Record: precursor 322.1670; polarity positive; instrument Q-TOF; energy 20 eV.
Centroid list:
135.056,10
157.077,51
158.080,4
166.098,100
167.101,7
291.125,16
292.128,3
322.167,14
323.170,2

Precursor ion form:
[M+H]+
Chemical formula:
C18H19N5O
Annotation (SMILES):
CN(Cc1cc(-c2ccccc2)[nH]n1)C(=O)c1cc(C2CC2)[nH]n1
Give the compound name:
5-cyclopropyl-N-methyl-N-[(5-phenyl-1H-pyrazol-3-yl)methyl]-1H-pyrazole-3-carboxamide
